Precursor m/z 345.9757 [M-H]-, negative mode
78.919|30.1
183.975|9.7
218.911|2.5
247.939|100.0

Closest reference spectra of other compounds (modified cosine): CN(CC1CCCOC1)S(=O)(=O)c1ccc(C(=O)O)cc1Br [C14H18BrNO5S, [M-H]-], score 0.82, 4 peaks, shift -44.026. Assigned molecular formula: C12H14BrNO4S. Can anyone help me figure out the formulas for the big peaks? 247.939 C7H7BrNO2S-; 78.919 Br-. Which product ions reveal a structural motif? 78.919 = bromide. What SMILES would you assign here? CN(C1CC(C(=O)O)C1)S(=O)(=O)c1ccc(Br)cc1. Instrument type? Bruker timsTOF Pro 2. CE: 40 eV. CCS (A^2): 173.3.
